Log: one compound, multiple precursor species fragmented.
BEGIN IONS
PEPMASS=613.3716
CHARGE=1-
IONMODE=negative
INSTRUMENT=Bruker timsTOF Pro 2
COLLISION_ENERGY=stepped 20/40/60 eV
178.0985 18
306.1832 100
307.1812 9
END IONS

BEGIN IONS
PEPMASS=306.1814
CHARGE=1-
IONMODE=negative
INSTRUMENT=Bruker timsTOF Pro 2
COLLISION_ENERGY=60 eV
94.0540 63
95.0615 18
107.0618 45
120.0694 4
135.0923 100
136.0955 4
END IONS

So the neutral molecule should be 307.1894 from 613.3716 as [2M-H]-, 307.1887 from 306.1814 as [M-H]-.
MolecularFormula:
C16H25N3O3
Assigned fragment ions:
from the [2M-H]- precursor, 306.1832 C16H24N3O3-; 178.0985 C9H12N3O-
Can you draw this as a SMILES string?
CCC(CC)(CNC(=O)C1CCc2cnc(C)n2C1)C(=O)O
